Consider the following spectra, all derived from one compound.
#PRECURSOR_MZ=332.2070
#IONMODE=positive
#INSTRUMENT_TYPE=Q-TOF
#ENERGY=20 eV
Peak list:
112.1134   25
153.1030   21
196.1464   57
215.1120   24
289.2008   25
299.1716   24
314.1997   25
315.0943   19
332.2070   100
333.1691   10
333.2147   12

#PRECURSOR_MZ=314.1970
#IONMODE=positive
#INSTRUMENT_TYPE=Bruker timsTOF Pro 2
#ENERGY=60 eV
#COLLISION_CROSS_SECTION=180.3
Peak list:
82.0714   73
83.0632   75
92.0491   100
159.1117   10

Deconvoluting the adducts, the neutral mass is 331.1997 from 332.2070 as [M+H]+, 331.2003 from 314.1970 as [M+H-H2O]+.
- What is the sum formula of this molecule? C17H25N5O2
- Dominant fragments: from the [M+H-H2O]+ precursor, 92.0491 C6H6N+
- Please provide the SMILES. Cc1c(-c2cc(CN3CCCC(CC(N)=O)CC3)on2)cnn1C
